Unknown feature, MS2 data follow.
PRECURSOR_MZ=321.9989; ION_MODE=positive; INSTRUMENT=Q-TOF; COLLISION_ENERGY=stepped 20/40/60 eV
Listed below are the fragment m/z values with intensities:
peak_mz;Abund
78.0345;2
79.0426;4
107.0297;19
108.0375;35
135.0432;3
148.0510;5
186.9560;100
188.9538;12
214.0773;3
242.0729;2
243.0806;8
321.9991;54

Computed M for [M+H]+: 321.9989 - 1.0073 = 320.9916
The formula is C13H9BrFN3O (+1.0 ppm, RDBE 10).
Diagnostic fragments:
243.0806 C13H10FN3O+, loss of a bromine radical (Br)
186.9560 C7H5BrF+, loss of C6H5N3O
148.0510 C7H6N3O+, loss of C6H4BrF
108.0375 C7H5F+, loss of C6H5BrN3O
107.0297 C7H4F+, loss of C6H6BrN3O
Suggested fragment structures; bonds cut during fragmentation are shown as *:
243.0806 *c1ccc(F)cc1Cn1nc2ccccn2c1=O
186.9560 *Cc1cc(F)ccc1Br
148.0510 *Cn1nc2ccccn2c1=O
108.0375 *Cc1cc(F)ccc1*
This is 2-[(2-bromo-5-fluorophenyl)methyl]-2H,3H-[1,2,4]triazolo[4,3-a]pyridin-3-one (C13H9BrFN3O): O=c1n(Cc2cc(F)ccc2Br)nc2ccccn12
